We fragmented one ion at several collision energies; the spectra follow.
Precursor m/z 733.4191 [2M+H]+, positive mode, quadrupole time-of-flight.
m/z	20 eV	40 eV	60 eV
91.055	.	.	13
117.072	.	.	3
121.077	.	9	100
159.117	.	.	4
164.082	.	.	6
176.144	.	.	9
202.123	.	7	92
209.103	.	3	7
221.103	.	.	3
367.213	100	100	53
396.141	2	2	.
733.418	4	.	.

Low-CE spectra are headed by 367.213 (C21H27N4O2+); high-CE spectra are headed by 121.077 (C7H9N2+).
Note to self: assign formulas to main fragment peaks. 367.213 C21H27N4O2+; 202.123 C13H16NO+; 121.077 C7H9N2+; 91.055 C7H7+. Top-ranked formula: C21H26N4O2. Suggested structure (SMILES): CC1CCN(C(=O)C(=O)NC2CCc3cn[nH]c3C2)CC1c1ccccc1.
